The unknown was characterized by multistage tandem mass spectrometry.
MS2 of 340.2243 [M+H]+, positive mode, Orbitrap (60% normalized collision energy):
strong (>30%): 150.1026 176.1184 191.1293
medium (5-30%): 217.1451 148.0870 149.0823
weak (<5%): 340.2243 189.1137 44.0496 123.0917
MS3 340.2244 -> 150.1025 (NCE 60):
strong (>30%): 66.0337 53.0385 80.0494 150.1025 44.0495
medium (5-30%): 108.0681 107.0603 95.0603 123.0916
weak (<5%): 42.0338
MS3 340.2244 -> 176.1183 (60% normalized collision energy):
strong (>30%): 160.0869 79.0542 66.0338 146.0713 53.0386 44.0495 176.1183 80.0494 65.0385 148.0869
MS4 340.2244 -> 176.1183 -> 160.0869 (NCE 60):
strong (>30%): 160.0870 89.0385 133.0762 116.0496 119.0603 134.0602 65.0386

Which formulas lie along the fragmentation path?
C18H26N7+ -(C10H14N4)-> C8H12N3+
C18H26N7+ -(C8H12N4)-> C10H14N3+ -(CH4)-> C9H10N3+
1. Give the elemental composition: C18H25N7
2. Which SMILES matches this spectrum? Cc1ncnc(N2CCN(c3ccnc(N4CCCC4)n3)CC2)c1C
